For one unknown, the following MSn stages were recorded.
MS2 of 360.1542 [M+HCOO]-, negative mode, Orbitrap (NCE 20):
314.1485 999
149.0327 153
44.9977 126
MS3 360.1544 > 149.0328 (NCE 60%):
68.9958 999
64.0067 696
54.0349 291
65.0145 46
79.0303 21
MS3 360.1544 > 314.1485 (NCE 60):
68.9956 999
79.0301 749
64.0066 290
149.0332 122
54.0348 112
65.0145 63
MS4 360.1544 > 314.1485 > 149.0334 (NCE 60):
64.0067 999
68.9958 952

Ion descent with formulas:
C16H21F3N3O3- -(C11H17NO3)-> C5H4F3N2-
C16H21F3N3O3- -(CH2O2)-> C15H19F3N3O- -(C10H15NO)-> C5H4F3N2-
- Top-ranked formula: C15H20F3N3O
- Any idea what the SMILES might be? CC(NC(=O)c1cc(C(F)(F)F)nn1C)C1CC2CCC1C2
